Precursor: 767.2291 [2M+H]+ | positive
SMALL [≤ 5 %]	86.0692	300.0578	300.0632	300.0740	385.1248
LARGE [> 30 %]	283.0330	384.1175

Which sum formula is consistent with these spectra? C17H16F3N3O4
Formula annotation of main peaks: 300.0578 C15H8F2N3O2+, 283.0330 C12H6F3N2O3+
What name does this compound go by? 1-{4-[(oxan-4-yl)carbamoyl]phenyl}-5-(trifluoromethyl)-1H-pyrazole-4-carboxylic acid
Candidate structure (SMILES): n1(-c2ccc(C(=O)NC3CCOCC3)cc2)ncc(C(=O)O)c1C(F)(F)F
Instrument: Bruker timsTOF Pro 2
CE: 40 eV
CCS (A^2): 275.6
